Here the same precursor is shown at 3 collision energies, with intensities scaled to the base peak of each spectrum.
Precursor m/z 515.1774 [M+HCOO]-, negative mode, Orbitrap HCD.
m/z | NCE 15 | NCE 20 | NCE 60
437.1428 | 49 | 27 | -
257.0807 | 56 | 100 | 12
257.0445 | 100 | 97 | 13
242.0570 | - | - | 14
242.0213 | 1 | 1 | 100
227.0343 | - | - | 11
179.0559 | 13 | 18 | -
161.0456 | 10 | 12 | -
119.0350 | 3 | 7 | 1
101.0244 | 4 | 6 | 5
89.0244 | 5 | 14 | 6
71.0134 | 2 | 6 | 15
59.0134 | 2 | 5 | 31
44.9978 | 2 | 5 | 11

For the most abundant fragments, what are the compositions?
437.1428 C21H25O10-; 179.0559 C6H11O6-; 161.0456 C6H9O5-; 89.0244 C3H5O3-; 71.0134 C3H3O2-; 59.0134 C2H3O2-; 44.9978 CHO2-
What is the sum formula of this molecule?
C22H30O11
Assign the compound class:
Lipids and lipid-like molecules > Fatty Acyls > Fatty acyl glycosides
Natural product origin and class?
Shikimates and Phenylpropanoids; Coumarins
Predicted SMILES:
O1C(CO)C(O)C(O)C(O)C1OC(C)(C)C(O)Cc1c(OC)cc2oc(=O)ccc2c1OC
